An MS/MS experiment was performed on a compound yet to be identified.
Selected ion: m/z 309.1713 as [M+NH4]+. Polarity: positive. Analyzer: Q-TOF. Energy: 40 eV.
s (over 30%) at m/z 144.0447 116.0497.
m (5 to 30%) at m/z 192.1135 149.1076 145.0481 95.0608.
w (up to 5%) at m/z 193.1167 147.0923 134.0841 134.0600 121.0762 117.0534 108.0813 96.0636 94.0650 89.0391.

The [M+NH4]+ assignment implies a neutral mass of 309.1713 - 18.0338 = 291.1375 Da.
Tolerance 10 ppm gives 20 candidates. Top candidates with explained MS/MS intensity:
C18H17N3O +1.1 ppm, 93%
C15H18FN3O2 -2.9 ppm, 95%
C16H22NO2P -4.6 ppm, 93%
C8H18FN9S -5.2 ppm, 74%
C11H14FN9 +6.4 ppm, 93%
Chosen: C15H18FN3O2. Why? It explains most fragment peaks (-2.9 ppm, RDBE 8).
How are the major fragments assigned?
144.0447 C9H6NO+, loss of C6H16FN3O
116.0497 C8H6N+, loss of C7H16FN3O2
95.0608 C5H7N2+, loss of C10H15FN2O2
Substructures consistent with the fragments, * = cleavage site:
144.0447 *c1ccc(-c2ncco2)cc1*
ID: c1c(-c2ncco2)ccc(CN(CC(N)=O)C(C)C)c1F  FORMULA: C15H18FN3O2
